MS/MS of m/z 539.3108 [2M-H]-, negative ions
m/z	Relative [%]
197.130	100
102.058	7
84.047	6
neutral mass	270.1580
formula	C13H22N2O4
fragments	197.130 C10H17N2O2-; 102.058 C4H8NO2-; 84.047 C4H6NO-
groups	carboxylic acid; amide; lactam
name	3-[N,3-dimethyl-2-(2-oxopyrrolidin-1-yl)butanamido]propanoic acid
smiles	CC(C)C(C(=O)N(C)CCC(=O)O)N1CCCC1=O
instrument	Bruker timsTOF Pro 2
collision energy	60 eV
ccs	228.7
